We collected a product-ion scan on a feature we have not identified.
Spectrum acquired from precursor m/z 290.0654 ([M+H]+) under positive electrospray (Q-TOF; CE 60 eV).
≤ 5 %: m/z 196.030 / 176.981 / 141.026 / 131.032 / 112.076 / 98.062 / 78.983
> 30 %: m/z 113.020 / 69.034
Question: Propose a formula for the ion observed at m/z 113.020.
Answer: C6H3F2+
Question: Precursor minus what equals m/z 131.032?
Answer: C6H6FNO3
Question: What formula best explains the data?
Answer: C12H13F2NO3S
Question: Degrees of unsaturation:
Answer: 6
Question: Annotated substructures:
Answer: amide; sulfone; benzene ring; aryl fluoride
Question: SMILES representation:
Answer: O=C(NCCS(=O)(=O)c1ccc(F)c(F)c1)C1CC1
